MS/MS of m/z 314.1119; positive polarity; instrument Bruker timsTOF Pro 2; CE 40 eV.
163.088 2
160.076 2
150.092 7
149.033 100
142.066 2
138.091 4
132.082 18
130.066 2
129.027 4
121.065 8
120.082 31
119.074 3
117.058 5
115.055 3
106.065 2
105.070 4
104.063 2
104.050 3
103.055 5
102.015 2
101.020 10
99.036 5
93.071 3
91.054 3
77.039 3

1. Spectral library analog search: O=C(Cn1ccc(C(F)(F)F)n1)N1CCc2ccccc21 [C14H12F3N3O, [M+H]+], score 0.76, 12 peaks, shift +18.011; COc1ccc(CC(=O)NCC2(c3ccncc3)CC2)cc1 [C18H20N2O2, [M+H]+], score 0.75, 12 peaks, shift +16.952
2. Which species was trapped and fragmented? [M+H]+
3. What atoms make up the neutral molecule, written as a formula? C14H14F3N3O2
4. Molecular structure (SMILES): c1cc(CCO)ccc1NC(=O)Cn1ccc(C(F)(F)F)n1
